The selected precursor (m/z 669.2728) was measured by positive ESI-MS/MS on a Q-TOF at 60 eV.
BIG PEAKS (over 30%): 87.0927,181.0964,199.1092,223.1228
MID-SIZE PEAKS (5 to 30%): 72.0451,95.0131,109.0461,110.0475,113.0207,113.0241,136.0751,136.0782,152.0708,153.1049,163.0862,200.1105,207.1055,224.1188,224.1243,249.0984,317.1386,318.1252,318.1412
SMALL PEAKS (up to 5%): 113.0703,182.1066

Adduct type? [2M+H]+
Formula: C17H19FN2O4
Parent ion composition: C34H39F2N4O8+
Give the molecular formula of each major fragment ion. 223.1228 C15H15N2+, 181.0964 C9H13N2O2+, 163.0862 C9H11N2O+, 136.0751 C8H10NO+, 87.0927 C4H11N2+
Number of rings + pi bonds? 9
Give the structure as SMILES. O=C(Cc1ccccc1F)N1CCN(C(=O)C2(C(=O)O)CC2)CC1
